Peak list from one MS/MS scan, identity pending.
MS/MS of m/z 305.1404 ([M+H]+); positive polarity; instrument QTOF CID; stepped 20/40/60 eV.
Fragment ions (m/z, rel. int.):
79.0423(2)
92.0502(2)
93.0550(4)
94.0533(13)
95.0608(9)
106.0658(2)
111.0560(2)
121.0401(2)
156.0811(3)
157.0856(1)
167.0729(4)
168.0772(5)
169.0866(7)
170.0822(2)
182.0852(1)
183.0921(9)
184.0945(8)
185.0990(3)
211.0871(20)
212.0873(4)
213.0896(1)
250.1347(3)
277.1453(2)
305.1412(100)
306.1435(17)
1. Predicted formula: C18H16N4O
2. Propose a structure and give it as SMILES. Cc1cc(C(=O)Nc2ccc(Cc3ccncc3)cc2)cnn1
